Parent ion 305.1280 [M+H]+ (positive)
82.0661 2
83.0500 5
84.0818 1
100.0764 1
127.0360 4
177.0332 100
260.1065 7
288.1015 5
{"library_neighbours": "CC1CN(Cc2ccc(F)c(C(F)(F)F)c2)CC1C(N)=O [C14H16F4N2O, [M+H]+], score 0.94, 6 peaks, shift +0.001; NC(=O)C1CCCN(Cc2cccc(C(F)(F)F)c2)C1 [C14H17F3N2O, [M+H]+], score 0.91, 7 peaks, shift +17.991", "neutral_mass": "304.1199", "formula": "C14H16F4N2O", "fragments": "288.1015 C14H14F4NO+, 260.1065 C13H14F4N+, 83.0500 C5H7O+", "rdbe": "6", "name": "(3S,4S)-1-{[2-fluoro-5-(trifluoromethyl)phenyl]methyl}-4-methylpyrrolidine-3-carboxamide", "smiles": "CC1CN(Cc2cc(C(F)(F)F)ccc2F)CC1C(N)=O", "instrument": "Bruker timsTOF Pro 2", "collision_energy": "40 eV", "ccs": "164.7"}
